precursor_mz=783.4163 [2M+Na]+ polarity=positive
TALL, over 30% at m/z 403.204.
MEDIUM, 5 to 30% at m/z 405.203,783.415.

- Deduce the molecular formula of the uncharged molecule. C20H32N2O3S
- Which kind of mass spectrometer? Bruker timsTOF Pro 2
- Which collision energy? 20 eV
- CCS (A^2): 289.5
